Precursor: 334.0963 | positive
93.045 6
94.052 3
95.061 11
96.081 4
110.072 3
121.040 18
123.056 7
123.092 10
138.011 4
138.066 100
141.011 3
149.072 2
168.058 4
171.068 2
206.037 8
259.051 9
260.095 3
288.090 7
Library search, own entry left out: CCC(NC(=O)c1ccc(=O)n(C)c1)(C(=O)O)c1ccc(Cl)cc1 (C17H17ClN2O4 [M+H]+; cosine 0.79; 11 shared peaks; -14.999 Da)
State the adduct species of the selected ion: [M+H]+
Possible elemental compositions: C14H21ClNO4P (-1.9 ppm), C16H16ClN3O3 (+3.0 ppm), C14H12FN5O4 (+5.1 ppm), C12H20N3O4PS (-6.6 ppm); 76 CHNOPSFCl formulas within 10 ppm
Neutral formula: C16H16ClN3O3
SMILES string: CCC(NC(=O)c1cnnc(C)c1)(C(=O)O)c1ccc(Cl)cc1
Instrument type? Bruker timsTOF Pro 2
Energy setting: 40 eV
Collision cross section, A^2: 182.9
